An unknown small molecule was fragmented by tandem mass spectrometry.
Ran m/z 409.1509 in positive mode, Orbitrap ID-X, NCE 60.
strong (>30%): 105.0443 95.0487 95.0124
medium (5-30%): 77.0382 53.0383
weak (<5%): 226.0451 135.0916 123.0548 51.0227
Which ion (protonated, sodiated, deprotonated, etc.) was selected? [M+H]+. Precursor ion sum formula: C21H21N4O5+. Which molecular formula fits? C21H20N4O5. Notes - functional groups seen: amide; methoxy; benzene ring; piperazine; furan. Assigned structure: COc1cc(=O)n(-c2ccccc2)nc1C(=O)N1CCN(C(=O)c2ccco2)CC1.
